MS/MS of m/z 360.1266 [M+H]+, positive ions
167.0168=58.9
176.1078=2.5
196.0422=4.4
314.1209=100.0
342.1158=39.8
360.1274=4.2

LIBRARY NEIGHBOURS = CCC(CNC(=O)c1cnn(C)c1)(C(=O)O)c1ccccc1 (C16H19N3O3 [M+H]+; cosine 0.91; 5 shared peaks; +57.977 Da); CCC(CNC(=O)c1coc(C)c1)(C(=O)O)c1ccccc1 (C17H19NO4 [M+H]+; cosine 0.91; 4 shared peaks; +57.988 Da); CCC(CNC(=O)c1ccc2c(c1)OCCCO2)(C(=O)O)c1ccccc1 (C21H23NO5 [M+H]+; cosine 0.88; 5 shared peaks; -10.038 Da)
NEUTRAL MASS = 359.1191
CANDIDATE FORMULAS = C19H21NO4S (+0.5 ppm), C12H16ClF2N9 (+2.2 ppm), C20H22FNS2 (+4.3 ppm); 84 CHNOPSFCl formulas within 10 ppm
FORMULA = C19H21NO4S
FRAGMENTS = 342.1158 C19H20NO3S+; 314.1209 C18H20NO2S+; 196.0422 C9H10NO2S+; 167.0168 C8H7O2S+
NAME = 2-phenyl-2-[({4H,6H,7H-thieno[3,2-c]pyran-2-yl}formamido)methyl]butanoic acid
SMILES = CCC(CNC(=O)c1cc2c(s1)CCOC2)(C(=O)O)c1ccccc1
INSTRUMENT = Bruker timsTOF Pro 2
COLLISION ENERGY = 20 eV
CCS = 183.8
